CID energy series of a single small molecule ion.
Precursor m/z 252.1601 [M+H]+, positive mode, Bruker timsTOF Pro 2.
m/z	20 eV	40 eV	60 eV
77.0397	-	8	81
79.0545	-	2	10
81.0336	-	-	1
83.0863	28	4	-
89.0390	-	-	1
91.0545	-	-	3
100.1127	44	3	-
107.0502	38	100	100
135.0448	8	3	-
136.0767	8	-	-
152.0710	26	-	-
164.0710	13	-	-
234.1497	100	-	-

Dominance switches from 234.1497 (C14H20NO2+) to 107.0502 (C7H7O+) across the collision energy range.
Question: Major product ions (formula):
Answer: 234.1497 C14H20NO2+; 164.0710 C9H10NO2+; 152.0710 C8H10NO2+; 107.0502 C7H7O+; 100.1127 C6H14N+; 83.0863 C6H11+; 79.0545 C6H7+; 77.0397 C6H5+
Question: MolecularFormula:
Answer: C14H21NO3
Question: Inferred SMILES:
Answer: CC(C)C(O)CCNC(=O)Cc1cccc(O)c1
Question: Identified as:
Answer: N-(3-hydroxy-4-methylpentyl)-2-(3-hydroxyphenyl)acetamide
